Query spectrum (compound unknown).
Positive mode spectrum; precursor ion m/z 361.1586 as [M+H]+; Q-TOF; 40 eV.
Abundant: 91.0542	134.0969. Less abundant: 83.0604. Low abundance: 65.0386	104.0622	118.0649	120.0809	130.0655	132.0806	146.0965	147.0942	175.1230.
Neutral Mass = 360.1508
Formula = C19H24N2O3S
Rdbe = 9
Groups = methoxy; tertiary amine; sulfonamide; benzene ring; piperazine
Smiles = c1ccccc1CN1CCN(S(=O)(=O)c2cc(C)ccc2OC)CC1
